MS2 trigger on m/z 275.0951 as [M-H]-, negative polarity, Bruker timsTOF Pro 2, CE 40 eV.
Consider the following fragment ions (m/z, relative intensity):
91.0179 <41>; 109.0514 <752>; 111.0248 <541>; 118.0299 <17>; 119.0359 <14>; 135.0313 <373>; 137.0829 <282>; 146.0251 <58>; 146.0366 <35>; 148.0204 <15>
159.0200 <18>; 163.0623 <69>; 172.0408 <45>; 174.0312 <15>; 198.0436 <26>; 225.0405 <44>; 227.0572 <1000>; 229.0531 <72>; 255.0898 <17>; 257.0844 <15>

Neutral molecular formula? C13H13FN4O2
Identify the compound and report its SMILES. O=C(Nc1n[nH]c(C2CCC2)n1)c1ccc(O)cc1F
